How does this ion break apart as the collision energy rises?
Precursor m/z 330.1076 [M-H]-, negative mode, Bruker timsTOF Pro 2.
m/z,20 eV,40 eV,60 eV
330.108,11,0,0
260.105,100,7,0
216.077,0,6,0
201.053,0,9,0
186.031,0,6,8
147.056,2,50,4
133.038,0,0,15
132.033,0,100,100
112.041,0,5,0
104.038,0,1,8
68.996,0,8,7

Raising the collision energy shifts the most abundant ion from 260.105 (C13H14N3O3-) to 132.033 (C7H4N2O-).
Which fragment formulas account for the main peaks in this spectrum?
260.105 C13H14N3O3-; 147.056 C8H7N2O-; 132.033 C7H4N2O-
Give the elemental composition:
C14H16F3N3O3
Annotation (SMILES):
COc1ccn2c(C(=O)NC(C)(C)C(O)C(F)(F)F)cnc2c1
